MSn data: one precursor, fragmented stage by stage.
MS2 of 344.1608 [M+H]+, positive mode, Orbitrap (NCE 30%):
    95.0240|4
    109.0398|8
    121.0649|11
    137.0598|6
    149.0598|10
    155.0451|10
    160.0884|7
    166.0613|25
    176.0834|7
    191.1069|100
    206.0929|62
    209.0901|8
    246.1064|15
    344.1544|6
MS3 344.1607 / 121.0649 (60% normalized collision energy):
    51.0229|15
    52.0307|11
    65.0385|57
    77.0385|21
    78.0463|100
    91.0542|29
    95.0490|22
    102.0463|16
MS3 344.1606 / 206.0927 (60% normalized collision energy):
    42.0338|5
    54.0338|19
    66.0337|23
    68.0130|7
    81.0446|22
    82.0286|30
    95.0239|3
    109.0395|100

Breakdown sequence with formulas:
C18H22N3O4+, minus C10H13N3O3 gives C8H9O+
C18H22N3O4+, minus C8H10O2 gives C10H12N3O2+
Question: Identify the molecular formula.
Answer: C18H21N3O4
Question: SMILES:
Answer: c1cc(C(=O)N2CCCC2c2cc(OC)ccc2OC)nc(OC)n1
